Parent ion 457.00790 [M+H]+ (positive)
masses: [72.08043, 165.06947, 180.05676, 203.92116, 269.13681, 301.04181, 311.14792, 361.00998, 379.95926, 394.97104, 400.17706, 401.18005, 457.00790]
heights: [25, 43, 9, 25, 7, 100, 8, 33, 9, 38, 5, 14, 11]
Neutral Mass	456.0000
Formula	C17H15BrClFN4O3
Smiles	Cn1cnc2c(F)c(Nc3ccc(Br)cc3Cl)c(C(=O)NOCCO)cc21
Name	Selumetinib
Instrument	Orbitrap ID-X
Collision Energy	30% (normalized)
